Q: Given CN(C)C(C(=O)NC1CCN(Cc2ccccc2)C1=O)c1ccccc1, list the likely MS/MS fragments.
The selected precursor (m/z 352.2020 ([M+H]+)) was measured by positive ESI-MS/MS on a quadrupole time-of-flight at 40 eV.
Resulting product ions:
30-100%: [134.0974 [C9H12N+]]
5-30%: [91.0550 [C7H7+] / 279.1499 [C18H19N2O+]]
0-5%: [132.0819 [C9H10N+]]
CCS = 188.4
